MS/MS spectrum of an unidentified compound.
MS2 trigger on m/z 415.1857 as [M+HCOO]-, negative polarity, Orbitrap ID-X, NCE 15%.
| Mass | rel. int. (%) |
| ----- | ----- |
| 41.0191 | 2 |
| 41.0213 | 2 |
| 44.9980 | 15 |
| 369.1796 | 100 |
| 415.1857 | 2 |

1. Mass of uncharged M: 370.1868
2. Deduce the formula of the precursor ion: C20H26F3N2O4-
3. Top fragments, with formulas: 369.1796 C19H24F3N2O2-
4. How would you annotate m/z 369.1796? C19H24F3N2O2-
5. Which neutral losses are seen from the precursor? CH2O2 (formic acid from the adduct) to 369.1796
6. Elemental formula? C19H25F3N2O2
7. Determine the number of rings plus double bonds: 7
8. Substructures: amide, benzene ring, trifluoromethyl
9. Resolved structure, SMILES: CCC(C)C(NC(C)=O)C(=O)NC1CC(c2ccc(C(F)(F)F)cc2)C1
